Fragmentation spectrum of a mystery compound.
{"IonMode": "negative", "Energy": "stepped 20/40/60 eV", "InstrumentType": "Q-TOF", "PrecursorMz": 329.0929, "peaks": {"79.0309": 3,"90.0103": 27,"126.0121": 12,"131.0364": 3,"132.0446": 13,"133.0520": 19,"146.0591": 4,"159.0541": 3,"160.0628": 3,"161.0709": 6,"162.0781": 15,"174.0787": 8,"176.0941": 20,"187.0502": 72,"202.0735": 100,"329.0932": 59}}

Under [M-H]-, neutral M equals 329.0929 + 1.0073 = 330.1002 Da.
For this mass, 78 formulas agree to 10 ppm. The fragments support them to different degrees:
C12H15F5N2O3 -0.3 ppm, 100%
C10H12F2N8O3 +0.4 ppm, 100%
C12H18N4O5S +1.2 ppm, 100%
C15H15ClN6O +1.8 ppm, 100%
On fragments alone C15H15ClN6O and C12H15F5N2O3 are a draw. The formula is C15H15ClN6O (+1.8 ppm, RDBE 11).
Peak-by-peak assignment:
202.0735 C9H8N5O-, loss of C6H6ClN
176.0941 C8H10N5-, loss of C7H4ClNO
162.0781 C7H8N5-, loss of C8H6ClNO
133.0520 C6H5N4-, loss of C9H9ClN2O
132.0446 C8H6NO-, loss of C7H8ClN5
Fragment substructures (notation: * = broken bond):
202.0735 *C(=O)CN(C)c1ncnc2c1cnn2C
176.0941 *CN(C)c1ncnc2c1cnn2C
162.0781 *N(C)c1ncnc2c1cnn2C
133.0520 *c1ncnc2c1cnn2C
The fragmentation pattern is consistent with CN(CC(=O)Nc1ccc(Cl)cc1)c1ncnc2c1cnn2C, formula C15H15ClN6O.
